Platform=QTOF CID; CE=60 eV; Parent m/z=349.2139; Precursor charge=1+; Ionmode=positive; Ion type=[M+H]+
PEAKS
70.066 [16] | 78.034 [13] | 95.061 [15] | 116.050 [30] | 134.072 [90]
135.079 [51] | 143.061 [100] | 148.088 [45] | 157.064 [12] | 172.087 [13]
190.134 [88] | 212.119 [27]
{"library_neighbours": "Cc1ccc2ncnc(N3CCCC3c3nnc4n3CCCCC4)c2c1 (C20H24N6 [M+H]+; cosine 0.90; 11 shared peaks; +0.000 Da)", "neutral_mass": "348.2062", "formula": "C20H24N6", "precursor_ion": "C20H25N6+", "fragments": "212.119 C13H14N3+; 190.134 C11H16N3+; 172.087 C10H10N3+; 148.088 C8H10N3+; 143.061 C9H7N2+; 135.079 C7H9N3+; 134.072 C7H8N3+; 70.066 C4H8N+", "name": "5-methyl-4-(2-{5H,6H,7H,8H,9H-[1,2,4]triazolo[4,3-a]azepin-3-yl}pyrrolidin-1-yl)quinazoline", "smiles": "Cc1cccc2ncnc(N3CCCC3c3nnc4n3CCCCC4)c12"}
